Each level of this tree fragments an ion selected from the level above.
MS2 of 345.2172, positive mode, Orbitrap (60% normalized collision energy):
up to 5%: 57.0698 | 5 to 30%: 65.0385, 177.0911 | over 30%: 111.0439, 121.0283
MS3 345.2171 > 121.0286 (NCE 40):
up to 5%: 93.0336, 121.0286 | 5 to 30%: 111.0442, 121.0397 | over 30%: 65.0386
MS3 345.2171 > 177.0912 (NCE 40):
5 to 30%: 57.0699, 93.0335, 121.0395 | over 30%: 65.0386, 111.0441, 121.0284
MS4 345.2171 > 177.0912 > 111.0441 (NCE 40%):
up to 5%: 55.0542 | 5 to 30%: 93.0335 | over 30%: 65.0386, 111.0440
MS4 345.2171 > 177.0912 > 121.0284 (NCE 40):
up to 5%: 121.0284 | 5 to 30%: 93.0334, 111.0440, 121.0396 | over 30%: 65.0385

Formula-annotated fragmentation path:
C20H29N2O3+ -(C13H24N2O)-> C7H5O2+
C20H29N2O3+ -(C9H16N2O)-> C11H13O2+ -(C4H8)-> C7H5O2+
- Adduct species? [M+H]+
- Which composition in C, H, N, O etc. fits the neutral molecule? C20H28N2O3
- 2D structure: CC(C)COc1cccc(C(=O)N2CCCCC2C2CNC(=O)C2)c1
